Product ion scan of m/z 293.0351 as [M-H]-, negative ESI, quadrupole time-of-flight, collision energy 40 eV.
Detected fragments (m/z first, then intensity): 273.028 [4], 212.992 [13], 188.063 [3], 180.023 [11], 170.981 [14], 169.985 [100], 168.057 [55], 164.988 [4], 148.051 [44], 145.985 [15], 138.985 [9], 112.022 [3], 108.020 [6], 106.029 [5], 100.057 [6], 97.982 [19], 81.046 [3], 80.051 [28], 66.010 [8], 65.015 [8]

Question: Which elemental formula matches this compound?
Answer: C9H12F2N4OS2
Question: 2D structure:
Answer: c1(NC(=O)N(CC(F)F)C2CC2)nc(SC)ns1
